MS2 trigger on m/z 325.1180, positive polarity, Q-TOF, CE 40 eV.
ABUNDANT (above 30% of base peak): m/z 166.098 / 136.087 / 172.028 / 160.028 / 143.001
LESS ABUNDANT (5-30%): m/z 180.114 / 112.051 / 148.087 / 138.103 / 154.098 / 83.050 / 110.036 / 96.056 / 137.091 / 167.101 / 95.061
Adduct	[M+H]+
Candidate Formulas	C16H18F2N2OS (-0.2 ppm), C13H17ClN6O2 (+1.8 ppm), C14H23F2O2PS (-5.3 ppm), C14H12N8O2 (+7.4 ppm), C13H19ClF6 (+8.6 ppm); 62 CHNOPSFCl formulas within 10 ppm
Formula	C13H17ClN6O2
Fragments	172.028 C6H7ClN3O+, 166.098 C8H12N3O+, 160.028 C5H7ClN3O+, 143.001 C5H4ClN2O+, 136.087 C7H10N3+
Rdbe	8
Groups	methoxy, pyrimidine, aryl chloride
Smiles	COc1ncc(Cl)c(NCC2CCOC2c2nnc(C)[nH]2)n1
